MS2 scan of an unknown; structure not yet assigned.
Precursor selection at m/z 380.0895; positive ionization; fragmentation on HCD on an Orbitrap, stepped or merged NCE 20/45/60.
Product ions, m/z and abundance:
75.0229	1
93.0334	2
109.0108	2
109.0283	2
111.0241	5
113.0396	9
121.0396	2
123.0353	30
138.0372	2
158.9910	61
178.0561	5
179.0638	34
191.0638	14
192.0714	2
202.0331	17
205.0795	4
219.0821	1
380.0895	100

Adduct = [M+H]+
Formula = C17H18FN3O2S2
Groups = sulfonamide, benzene ring, thiophene, pyrazole, aryl fluoride
Smiles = Cc1nn(CCNS(=O)(=O)c2ccccc2F)c(C)c1-c1cccs1
